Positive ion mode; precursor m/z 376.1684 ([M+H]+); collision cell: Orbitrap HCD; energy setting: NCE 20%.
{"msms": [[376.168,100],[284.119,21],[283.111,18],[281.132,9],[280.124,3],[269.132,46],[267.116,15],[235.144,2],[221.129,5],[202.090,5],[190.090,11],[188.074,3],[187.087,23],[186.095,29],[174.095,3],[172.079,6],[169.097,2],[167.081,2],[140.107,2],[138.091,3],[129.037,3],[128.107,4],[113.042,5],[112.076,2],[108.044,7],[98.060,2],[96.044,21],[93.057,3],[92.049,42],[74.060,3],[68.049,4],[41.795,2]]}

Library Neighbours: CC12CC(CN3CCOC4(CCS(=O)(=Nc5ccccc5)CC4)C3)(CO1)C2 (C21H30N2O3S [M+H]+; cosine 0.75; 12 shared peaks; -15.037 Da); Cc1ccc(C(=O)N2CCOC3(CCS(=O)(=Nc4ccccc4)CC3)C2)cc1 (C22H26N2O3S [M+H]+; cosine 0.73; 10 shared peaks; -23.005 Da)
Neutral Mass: 375.1617
Candidate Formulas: C22H21F4N (+0.3 ppm), C19H25N3O3S (-1.4 ppm), C12H31ClN5O2PS (-3.6 ppm), C13H30ClN3O5S (+4.4 ppm), C12H30N3O6PS (+4.9 ppm); 42 CHNOPSFCl formulas within 5 ppm
Formula: C19H25N3O3S
Fragments: 187.087 C11H11N2O+; 96.044 C5H6NO+; 92.049 C6H6N+
Smiles: N(c1ccccc1)=S1(=O)CCC2(CC1)CN(Cc1conc1C)CCO2
